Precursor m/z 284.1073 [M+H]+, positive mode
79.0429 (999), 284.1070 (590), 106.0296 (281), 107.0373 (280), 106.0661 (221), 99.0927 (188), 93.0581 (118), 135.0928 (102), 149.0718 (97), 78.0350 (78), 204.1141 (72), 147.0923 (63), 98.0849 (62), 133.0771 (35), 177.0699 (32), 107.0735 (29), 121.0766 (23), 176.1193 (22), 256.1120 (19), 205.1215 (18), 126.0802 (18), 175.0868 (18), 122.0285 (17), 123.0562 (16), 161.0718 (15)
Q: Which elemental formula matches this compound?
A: C12H17N3O3S
Q: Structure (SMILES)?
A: CS(=O)(=O)N1CCCN(C(=O)c2ccncc2)CC1
Q: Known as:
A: 1-methanesulfonyl-4-(pyridine-4-carbonyl)-1,4-diazepane
Q: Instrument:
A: Bruker timsTOF Pro 2
Q: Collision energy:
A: 40 eV
Q: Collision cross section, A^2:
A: 162.2
